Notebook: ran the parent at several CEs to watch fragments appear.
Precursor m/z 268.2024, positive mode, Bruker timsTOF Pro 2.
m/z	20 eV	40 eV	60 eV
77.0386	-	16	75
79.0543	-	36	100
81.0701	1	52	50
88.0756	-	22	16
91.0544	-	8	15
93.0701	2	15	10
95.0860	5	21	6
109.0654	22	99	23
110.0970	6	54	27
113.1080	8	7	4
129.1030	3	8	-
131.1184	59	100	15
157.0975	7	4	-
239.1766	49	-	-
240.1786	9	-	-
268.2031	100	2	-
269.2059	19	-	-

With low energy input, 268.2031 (C14H26N3O2+) is the prominent product ion; with high energy input, 79.0543 (C6H7+) is.
adduct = [M+H]+
fragments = 239.1766 C13H23N2O2+, 131.1184 C6H15N2O+, 110.0970 C7H12N+, 109.0654 C7H9O+, 95.0860 C7H11+, 93.0701 C7H9+, 91.0544 C7H7+, 88.0756 C4H10NO+
formula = C14H25N3O2
smiles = O=C(C1NCC12CCCC2)N1CCN(CCO)CC1
